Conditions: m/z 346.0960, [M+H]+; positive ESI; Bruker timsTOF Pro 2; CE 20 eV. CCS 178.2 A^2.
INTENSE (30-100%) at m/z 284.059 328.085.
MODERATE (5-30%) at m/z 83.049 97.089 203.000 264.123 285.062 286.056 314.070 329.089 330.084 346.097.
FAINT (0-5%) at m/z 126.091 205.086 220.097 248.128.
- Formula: C14H19NO7S
- Inferred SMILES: COC(=O)c1cc(S(=O)(=O)N2CCC(CC(=O)O)CC2)oc1C
